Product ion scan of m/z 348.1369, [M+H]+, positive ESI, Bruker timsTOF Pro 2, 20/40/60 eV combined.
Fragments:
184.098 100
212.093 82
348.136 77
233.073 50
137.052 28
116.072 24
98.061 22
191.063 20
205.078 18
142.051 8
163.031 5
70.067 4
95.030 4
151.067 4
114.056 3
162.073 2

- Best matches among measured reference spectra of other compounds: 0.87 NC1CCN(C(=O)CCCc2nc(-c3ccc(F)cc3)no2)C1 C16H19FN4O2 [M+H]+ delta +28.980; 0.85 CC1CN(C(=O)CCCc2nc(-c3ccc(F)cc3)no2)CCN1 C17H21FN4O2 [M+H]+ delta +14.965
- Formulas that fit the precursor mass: C17H18FN3O4 (+4.3 ppm), C16H21F3NO2P (+9.9 ppm), C17H21F4NS (-10.0 ppm); 73 CHNOPSFCl formulas within 10 ppm
- So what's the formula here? C17H18FN3O4
- Key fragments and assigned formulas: 233.073 C12H10FN2O2+; 205.078 C11H10FN2O+; 191.063 C10H8FN2O+; 163.031 C8H4FN2O+; 137.052 C7H6FN2+; 116.072 C5H10NO2+; 98.061 C5H8NO+; 70.067 C4H8N+
- Which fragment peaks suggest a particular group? 70.067 = pyrrolinium (proline/pyrrolidine immonium)
- How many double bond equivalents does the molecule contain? 10
- What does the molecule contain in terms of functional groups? carboxylic acid; amide; benzene ring; pyrrolidine; aryl fluoride
- Which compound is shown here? 1-{4-[3-(4-fluorophenyl)-1,2,4-oxadiazol-5-yl]butanoyl}pyrrolidine-3-carboxylic acid
- Write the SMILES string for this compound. O=C(O)C1CCN(C(=O)CCCc2nc(-c3ccc(F)cc3)no2)C1
